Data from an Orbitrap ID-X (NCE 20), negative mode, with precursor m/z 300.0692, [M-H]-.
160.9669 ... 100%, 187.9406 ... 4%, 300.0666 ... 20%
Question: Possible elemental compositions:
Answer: C11H16ClN5OS (+0.2 ppm), C10H18Cl2FN3O2 (+1.5 ppm), C9H15N7OS2 (-4.9 ppm); 23 CHNOPSFCl formulas within 5 ppm
Question: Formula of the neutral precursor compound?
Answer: C11H16ClN5OS
